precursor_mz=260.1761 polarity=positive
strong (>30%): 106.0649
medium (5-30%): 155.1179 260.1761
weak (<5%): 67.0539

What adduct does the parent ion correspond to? [M+H]+
Best-fit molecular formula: C15H21N3O
Composition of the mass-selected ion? C15H22N3O+
Best-matching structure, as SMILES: O=C(NCCc1ccncc1)N1CC(CC2CC2)C1
MS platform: Orbitrap ID-X
CE: merged NCE 15/20/60
